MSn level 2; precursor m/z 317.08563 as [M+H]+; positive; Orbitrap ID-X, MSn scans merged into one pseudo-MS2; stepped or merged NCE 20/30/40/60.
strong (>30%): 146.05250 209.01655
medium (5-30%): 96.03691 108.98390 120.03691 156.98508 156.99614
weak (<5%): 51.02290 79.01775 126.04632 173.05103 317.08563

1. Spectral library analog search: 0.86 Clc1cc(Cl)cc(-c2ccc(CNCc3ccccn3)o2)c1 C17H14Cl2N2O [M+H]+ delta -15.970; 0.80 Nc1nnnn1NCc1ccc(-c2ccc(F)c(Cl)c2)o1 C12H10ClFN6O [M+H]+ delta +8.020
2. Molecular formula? C17H14ClFN2O
3. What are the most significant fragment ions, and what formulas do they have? 209.01655 C11H7ClFO+, 146.05250 C10H7F+, 108.98390 C6H2Cl+, 96.03691 C6H5F+, 79.01775 C5H3O+, 51.02290 C4H3+
4. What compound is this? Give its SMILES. Fc1ccc(-c2ccc(CNCc3ccncc3)o2)cc1Cl
5. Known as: 1-[5-(3-chloro-4-fluorophenyl)furan-2-yl]-N-(pyridin-4-ylmethyl)methanamine
